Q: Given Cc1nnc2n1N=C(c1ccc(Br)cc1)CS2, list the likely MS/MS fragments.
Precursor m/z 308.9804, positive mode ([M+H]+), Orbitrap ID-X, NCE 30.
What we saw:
42.0339:25 C2H4N+
69.0446:52
99.0011:31 C3H3N2S+
116.0276:149 C3H6N3S+
128.0276:1000 C4H6N3S+
170.9555:22
181.9601:30 C7H5BrN+
225.9322:21 C8H5BrNS+
230.0623:51 C11H10N4S+
308.9806:118 C11H10BrN4S+
